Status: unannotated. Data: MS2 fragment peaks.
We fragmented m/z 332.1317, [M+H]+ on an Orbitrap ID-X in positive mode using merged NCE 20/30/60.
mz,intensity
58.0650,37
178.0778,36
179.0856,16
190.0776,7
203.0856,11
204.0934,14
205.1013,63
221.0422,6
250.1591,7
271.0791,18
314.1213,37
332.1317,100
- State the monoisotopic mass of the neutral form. 331.1242
- Which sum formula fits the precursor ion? C18H22NO3S+
- Assign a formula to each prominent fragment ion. 314.1213 C18H20NO2S+; 271.0791 C16H15O2S+; 205.1013 C16H13+; 178.0778 C14H10+; 58.0650 C3H8N+
- What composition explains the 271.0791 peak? C16H15O2S+
- Which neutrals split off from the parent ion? H2O (water) to 314.1213
- Any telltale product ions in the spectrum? 58.0650 = dimethyliminium
- MolecularFormula: C18H21NO3S
- Note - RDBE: 9
- functional_groups: alcohol; tertiary amine; benzene ring
- Enter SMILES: CN(C)CCC1c2ccccc2C(O)c2ccccc2S1(=O)=O
- Annotated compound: 6-[2-(dimethylamino)ethyl]-6,11-dihydrodibenzo[b,e]thiepin-11-ol 5,5-dioxide
